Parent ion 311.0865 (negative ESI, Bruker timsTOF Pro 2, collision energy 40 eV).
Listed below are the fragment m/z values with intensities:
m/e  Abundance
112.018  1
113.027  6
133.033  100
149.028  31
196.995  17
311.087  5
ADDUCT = [M-H]-
FORMULA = C14H17FN2O3S
SMILES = CC1CN(S(=O)(=O)c2c[nH]c3cccc(F)c23)CC1CO
